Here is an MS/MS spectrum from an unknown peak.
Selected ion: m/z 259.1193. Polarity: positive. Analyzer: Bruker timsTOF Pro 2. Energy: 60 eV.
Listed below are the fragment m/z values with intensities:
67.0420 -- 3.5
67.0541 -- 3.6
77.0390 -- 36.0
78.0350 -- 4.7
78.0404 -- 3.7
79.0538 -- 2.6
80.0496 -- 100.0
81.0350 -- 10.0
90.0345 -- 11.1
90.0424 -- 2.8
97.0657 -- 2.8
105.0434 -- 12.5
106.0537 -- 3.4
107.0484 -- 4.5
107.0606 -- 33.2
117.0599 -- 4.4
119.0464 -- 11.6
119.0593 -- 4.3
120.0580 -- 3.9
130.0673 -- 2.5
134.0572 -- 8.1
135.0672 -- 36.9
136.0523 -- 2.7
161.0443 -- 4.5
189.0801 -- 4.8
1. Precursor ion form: [M+H]+
2. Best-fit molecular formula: C13H14N4O2
3. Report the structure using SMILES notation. O=C(Nc1ccc2[nH]nnc2c1)C1CC2CCC1O2
